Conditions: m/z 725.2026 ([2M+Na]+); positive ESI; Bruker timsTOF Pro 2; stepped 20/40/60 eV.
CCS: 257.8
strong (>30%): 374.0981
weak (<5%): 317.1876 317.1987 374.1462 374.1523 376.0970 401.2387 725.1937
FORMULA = C16H21N3O2S2
